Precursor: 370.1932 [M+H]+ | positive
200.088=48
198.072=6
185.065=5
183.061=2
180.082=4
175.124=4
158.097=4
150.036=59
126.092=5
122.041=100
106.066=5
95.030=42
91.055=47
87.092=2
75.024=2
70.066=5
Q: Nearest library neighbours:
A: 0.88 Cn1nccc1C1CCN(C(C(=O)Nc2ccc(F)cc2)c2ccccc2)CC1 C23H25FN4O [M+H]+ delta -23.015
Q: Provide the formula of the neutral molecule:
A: C21H24FN3O2
Q: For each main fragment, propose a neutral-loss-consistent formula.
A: 200.088 C13H11FN+, 150.036 C8H5FNO+, 122.041 C7H5FN+, 95.030 C6H4F+, 91.055 C7H7+
Q: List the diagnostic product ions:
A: 91.055 = benzyl/tropylium; 70.066 = pyrrolinium (proline/pyrrolidine immonium)
Q: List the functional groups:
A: amide, secondary amine, benzene ring, pyrrolidine, aryl fluoride
Q: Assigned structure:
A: CCC(=O)N1CCC(NC(C(=O)Nc2ccc(F)cc2)c2ccccc2)C1
Q: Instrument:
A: Bruker timsTOF Pro 2
Q: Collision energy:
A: 60 eV
Q: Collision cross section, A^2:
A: 192.8
